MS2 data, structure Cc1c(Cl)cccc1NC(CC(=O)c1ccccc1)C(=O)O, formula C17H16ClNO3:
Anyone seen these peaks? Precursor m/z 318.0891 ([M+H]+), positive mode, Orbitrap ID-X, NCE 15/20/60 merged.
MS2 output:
peaks = {91.0540: 53, 117.0570: 626, 125.0151: 71, 152.0261: 407, 198.0317: 999, 318.0898: 23}
